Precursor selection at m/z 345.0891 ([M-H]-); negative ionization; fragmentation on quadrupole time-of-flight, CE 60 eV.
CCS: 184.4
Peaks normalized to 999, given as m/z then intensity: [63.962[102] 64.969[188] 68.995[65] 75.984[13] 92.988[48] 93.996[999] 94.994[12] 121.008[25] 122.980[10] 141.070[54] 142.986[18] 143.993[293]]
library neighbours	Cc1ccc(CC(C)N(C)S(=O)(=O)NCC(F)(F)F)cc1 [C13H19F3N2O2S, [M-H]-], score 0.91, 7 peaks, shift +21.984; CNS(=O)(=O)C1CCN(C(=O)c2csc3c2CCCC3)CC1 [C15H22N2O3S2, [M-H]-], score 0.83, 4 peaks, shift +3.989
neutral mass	346.0963
formula	C15H17F3N2O2S
smiles	CN(CCc1cccc2ccccc12)S(=O)(=O)NCC(F)(F)F
name	{methyl[2-(naphthalen-1-yl)ethyl]sulfamoyl}(2,2,2-trifluoroethyl)amine
